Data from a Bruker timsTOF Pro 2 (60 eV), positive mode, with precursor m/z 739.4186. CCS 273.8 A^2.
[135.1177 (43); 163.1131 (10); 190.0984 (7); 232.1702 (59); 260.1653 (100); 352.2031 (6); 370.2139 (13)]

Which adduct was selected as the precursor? [2M+H]+. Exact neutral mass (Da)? 369.2052. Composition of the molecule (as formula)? C21H27N3O3. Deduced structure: O=C(Nc1cnccc1O)C1CCCN1C(=O)C12CC3CC(CC(C3)C1)C2. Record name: 1-(adamantane-1-carbonyl)-N-(4-hydroxypyridin-3-yl)pyrrolidine-2-carboxamide.
